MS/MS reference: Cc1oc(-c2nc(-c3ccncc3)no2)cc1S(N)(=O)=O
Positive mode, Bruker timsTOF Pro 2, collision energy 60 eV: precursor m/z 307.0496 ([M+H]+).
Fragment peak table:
Mz = [121.0399,105.0450,93.0442,79.0417,78.0339]
I = [100,61,2,16,2]
ion = ["C6H5N2O+","C6H5N2+","","C5H5N+","C5H4N+"]
